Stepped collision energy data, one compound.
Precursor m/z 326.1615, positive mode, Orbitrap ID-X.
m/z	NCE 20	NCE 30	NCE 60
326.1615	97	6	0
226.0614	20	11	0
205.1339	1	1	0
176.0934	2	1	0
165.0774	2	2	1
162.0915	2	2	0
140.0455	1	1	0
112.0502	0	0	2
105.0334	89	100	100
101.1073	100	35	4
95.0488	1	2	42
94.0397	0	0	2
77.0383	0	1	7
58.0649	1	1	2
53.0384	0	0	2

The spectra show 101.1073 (C5H13N2+) as the strongest signal at low energy, with 105.0334 (C7H5O+) taking its place at high energy.
Adduct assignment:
[M+H]+
Which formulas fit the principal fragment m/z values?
105.0334 C7H5O+, 101.1073 C5H13N2+, 95.0488 C6H7O+
Provide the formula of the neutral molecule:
C17H19N5O2
Predicted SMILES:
Nc1nccnc1C(=O)N1CCCN(C(=O)c2ccccc2)CC1
